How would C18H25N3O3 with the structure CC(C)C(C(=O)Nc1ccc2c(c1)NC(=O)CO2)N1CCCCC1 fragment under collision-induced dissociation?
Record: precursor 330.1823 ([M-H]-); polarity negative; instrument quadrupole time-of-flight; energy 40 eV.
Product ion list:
Mz = [148.0277,330.1828,162.0431,302.1890,120.0326,175.0137,288.1708,121.0407,134.0490,147.0318,135.0552,161.0347]
rel_int = [100,47,43,30,23,22,19,16,10,9,7,5]
Ion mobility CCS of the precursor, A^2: 186.7
